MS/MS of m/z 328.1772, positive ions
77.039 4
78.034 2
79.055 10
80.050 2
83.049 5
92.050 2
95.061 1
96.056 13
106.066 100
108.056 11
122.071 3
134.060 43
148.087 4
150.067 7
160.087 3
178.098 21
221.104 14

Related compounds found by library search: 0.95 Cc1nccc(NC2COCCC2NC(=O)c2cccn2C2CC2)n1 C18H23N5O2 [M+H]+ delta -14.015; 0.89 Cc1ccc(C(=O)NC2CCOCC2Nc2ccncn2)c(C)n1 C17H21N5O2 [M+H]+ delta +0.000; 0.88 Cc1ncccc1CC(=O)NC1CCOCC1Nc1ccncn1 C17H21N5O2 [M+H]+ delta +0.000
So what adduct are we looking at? [M+H]+
Empirical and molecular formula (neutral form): C17H21N5O2
Proposed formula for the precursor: C17H22N5O2+
Key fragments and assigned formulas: 221.104 C10H13N4O2+, 178.098 C9H12N3O+, 134.060 C8H8NO+, 106.066 C7H8N+, 96.056 C4H6N3+
Structure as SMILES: O=C(NC1CCOCC1Nc1ccncn1)c1cccn1C1CC1
Instrument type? Bruker timsTOF Pro 2
CE: 40 eV
Collision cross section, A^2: 183.3
